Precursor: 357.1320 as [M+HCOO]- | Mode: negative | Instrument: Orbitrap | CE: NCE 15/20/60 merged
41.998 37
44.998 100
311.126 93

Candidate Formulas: C15H16N6O2 (+1.0 ppm), C10H19F3N6S (-1.9 ppm), C20H21FS (-3.2 ppm), C14H21ClN4O2 (-4.8 ppm); 22 CHNOPSFCl formulas within 5 ppm
Formula: C15H16N6O2
Precursor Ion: C16H17N6O4-
Diagnostic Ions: 41.998 = cyanate
Smiles: O=C1NCCN1C(=O)N1CC(n2cc(-c3ccccc3)nn2)C1
